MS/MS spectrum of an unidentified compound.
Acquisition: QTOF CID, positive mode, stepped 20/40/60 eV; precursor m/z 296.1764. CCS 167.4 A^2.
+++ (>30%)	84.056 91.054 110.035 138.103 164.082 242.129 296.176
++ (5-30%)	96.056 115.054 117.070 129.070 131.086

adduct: [M+H]+
formula: C18H21N3O
smiles: O=C(CC1CC1c1ccccc1)Nc1ccnn1CC1CC1
